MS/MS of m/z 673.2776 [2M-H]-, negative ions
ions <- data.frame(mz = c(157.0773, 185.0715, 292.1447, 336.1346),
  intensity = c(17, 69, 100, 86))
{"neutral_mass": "337.1426", "formula": "C19H19N3O3", "fragments": "336.1346 C19H18N3O3-, 292.1447 C18H18N3O-, 185.0715 C11H9N2O-, 157.0773 C10H9N2-", "smiles": "Cc1cccc2[nH]c(CCC(=O)NCc3cccc(C(=O)O)c3)nc12", "instrument": "Bruker timsTOF Pro 2", "collision_energy": "60 eV", "ccs": "251.5"}
